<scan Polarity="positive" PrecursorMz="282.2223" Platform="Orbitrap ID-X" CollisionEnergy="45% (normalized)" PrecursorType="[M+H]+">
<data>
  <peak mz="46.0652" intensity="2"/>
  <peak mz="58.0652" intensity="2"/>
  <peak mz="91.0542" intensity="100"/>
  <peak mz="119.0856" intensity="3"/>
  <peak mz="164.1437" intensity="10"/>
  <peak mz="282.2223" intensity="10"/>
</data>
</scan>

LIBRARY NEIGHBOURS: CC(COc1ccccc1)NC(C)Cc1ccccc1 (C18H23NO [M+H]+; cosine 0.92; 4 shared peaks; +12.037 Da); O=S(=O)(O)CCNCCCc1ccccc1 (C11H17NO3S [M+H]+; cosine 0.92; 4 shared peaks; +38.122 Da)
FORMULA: C20H27N
PRECURSOR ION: C20H28N+
CLASS: Benzenoids > Benzene and substituted derivatives > Phenylpropylamines
NAME: Alverine
SMILES: CCN(CCCc1ccccc1)CCCc1ccccc1
